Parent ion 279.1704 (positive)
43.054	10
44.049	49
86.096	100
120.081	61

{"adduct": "[M+H]+", "candidate_formulas": "C15H22N2O3 (+0.3 ppm), C13H24F2N2S (+1.1 ppm), C8H22N8OS (-2.2 ppm), C10H23ClN6O (+3.4 ppm), C9H23N6O2P (+4.0 ppm); 6 CHNOPSFCl formulas within 5 ppm", "formula": "C15H22N2O3", "groups": "carboxylic acid, amide, primary amine, benzene ring", "smiles": "CC(C)CC(N)C(=O)NC(Cc1ccccc1)C(=O)O", "name": "H-leu-phe-oh", "instrument": "Orbitrap ID-X", "collision_energy": "NCE 60%"}
